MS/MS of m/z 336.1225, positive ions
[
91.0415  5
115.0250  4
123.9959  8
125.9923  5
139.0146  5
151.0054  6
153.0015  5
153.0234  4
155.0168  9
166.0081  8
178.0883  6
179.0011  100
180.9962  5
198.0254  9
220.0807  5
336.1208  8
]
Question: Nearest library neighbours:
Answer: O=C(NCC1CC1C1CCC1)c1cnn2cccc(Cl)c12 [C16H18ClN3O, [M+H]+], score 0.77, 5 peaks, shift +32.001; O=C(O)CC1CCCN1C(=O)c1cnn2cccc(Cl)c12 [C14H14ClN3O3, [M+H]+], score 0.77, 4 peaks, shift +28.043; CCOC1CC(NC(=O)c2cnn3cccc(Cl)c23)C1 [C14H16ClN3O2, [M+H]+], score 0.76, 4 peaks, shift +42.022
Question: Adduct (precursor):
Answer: [M+H]+
Question: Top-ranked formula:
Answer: C15H18ClN5O2
Question: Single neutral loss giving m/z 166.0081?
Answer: C7H14N4O
Question: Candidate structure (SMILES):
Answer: CC1(C)OCCC1CNC(=O)c1ccc(-n2cnnn2)cc1Cl
Question: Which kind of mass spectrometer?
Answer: Bruker timsTOF Pro 2
Question: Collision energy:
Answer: 20/40/60 eV combined
Question: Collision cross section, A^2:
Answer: 190.6
